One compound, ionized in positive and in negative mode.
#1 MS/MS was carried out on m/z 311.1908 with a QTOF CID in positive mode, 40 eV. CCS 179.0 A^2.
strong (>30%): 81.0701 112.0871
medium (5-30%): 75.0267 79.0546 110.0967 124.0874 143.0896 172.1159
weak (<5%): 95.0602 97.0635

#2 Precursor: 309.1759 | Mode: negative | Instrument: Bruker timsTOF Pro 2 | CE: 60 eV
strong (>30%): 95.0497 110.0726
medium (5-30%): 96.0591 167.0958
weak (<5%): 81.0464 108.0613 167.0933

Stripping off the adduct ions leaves 310.1835 from 311.1908 as [M+H]+; 310.1832 from 309.1759 as [M-H]-.
Based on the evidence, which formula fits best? C15H26N4OS
Peak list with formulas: from the [M+H]+ precursor, 172.1159 C9H18NS+; 112.0871 C5H10N3+; 110.0967 C7H12N+; 81.0701 C6H9+; 75.0267 C3H7S+
Assigned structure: CCSC1CCCCC1NCC(=O)Nc1cc(C)nn1C
